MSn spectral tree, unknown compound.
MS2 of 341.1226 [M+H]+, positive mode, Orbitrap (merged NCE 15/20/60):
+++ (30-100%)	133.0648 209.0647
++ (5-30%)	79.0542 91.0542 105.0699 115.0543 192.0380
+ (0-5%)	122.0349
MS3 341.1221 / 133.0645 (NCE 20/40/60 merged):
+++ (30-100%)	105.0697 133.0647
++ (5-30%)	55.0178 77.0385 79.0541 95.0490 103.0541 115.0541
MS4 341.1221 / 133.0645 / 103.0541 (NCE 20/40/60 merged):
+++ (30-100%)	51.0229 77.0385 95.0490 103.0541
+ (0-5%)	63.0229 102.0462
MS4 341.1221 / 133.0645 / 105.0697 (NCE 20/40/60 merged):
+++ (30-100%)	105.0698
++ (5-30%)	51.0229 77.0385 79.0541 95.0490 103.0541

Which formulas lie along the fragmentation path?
C15H16F3N4O2+, minus C6H7F3N4O gives C9H9O+, minus CH2O gives C8H7+
C15H16F3N4O2+, minus C6H7F3N4O gives C9H9O+, minus CO gives C8H9+
Top-ranked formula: C15H15F3N4O2. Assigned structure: O=C(Nc1cnn(CC(F)(F)F)c1)NC1c2ccccc2CC1O.
